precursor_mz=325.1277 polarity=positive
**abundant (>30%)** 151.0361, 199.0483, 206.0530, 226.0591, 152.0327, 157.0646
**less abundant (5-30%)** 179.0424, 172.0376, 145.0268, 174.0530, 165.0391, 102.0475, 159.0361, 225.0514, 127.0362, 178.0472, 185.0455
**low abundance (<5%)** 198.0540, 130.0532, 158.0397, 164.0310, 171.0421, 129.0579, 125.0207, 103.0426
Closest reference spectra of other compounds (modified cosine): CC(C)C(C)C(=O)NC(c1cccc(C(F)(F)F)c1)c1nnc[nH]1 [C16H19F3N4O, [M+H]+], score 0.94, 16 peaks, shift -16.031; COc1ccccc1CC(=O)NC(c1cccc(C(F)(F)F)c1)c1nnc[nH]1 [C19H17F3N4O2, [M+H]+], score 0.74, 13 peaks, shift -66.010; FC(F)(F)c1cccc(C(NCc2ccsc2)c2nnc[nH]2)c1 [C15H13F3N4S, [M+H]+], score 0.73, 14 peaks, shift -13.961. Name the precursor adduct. [M+H]+. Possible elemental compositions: C7H17ClF4N8 (+1.1 ppm), C15H15F3N4O (+1.9 ppm), C14H25FO3S2 (-7.7 ppm); 53 CHNOPSFCl formulas within 10 ppm. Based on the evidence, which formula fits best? C15H15F3N4O. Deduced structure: [nH]1cnnc1C(NC(=O)CC1CC1)c1cccc(C(F)(F)F)c1. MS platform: Bruker timsTOF Pro 2. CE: 60 eV. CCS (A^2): 174.2.
